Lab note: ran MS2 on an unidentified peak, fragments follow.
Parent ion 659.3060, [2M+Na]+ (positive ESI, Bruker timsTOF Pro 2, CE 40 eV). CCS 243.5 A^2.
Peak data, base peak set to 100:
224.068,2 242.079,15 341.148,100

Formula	C17H22N2O4
Smiles	CCN(CCC(=O)O)C(=O)C1CCN(c2ccc(C)cc2)C1=O
